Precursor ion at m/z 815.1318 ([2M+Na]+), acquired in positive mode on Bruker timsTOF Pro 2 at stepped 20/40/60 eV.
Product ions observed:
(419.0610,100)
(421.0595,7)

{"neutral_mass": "396.0711", "formula": "C18H18ClFN2O3S"}
